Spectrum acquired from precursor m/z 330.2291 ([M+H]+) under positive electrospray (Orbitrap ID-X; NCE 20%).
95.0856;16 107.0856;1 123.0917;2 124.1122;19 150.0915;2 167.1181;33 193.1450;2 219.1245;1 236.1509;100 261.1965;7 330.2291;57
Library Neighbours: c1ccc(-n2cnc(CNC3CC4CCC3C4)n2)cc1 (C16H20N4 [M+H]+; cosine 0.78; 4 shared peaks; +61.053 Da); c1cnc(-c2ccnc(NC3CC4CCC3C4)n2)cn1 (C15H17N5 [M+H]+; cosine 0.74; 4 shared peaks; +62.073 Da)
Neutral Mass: 329.2216
Formula: C18H27N5O
Precursor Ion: C18H28N5O+
Fragments: 236.1509 C11H18N5O+, 167.1181 C9H15N2O+, 124.1122 C8H14N+
Name: N-{spiro[2.4]heptan-4-yl}-8-[(4H-1,2,4-triazol-4-yl)methyl]-6-azaspiro[3.4]octane-6-carboxamide
Smiles: n1cn(CC2CN(C(=O)NC3CCCC34CC4)CC23CCC3)cn1
